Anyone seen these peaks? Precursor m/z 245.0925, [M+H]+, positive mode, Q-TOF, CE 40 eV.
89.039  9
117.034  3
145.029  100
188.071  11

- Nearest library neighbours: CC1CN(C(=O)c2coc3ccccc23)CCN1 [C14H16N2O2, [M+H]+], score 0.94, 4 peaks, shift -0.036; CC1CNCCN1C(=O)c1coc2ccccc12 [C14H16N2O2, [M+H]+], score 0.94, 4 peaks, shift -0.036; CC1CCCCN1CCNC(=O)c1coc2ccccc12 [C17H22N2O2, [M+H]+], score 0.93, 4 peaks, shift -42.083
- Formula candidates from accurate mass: C13H12N2O3 (+1.8 ppm), C10H16ClF3O (+4.3 ppm), C7H14F2N2O5 (-7.6 ppm), C13H12F4 (-9.4 ppm); 21 CHNOPSFCl formulas within 10 ppm
- Molecular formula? C13H12N2O3
- The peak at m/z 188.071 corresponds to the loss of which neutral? C2H3NO
- Suggested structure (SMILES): O=C1CN(C(=O)c2coc3ccccc23)CCN1
